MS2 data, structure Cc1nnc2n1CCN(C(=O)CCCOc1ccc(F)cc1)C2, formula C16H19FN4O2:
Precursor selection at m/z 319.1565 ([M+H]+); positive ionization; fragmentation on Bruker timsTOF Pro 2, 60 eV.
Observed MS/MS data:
intense (over 30%) | 96.056 110.072 137.083
moderate (5 to 30%) | 84.057 [C3H6N3+] 95.030 [C6H4F+] 97.046 [C6H6F+] 97.064 [C6H9O+] 125.040 [C7H6FO+]
faint (up to 5%) | 77.040 109.046 [C7H6F+] 112.077 [C6H10NO+] 120.056 [C6H6N3+] 122.072 [C6H8N3+] 139.098 165.078
CCS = 165.5
